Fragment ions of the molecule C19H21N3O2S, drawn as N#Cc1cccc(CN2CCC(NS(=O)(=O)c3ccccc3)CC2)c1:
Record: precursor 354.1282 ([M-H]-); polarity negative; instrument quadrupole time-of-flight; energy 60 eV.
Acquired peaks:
182.0277=100 C8H8NO2S-; 141.0018=95 C6H5O2S-; 92.0506=87 C6H6N-; 156.0124=58 C6H6NO2S-; 102.0352=36 C7H4N-; 91.0427=21; 63.9620=13 O2S-; 79.9802=12 H2NO2S-.
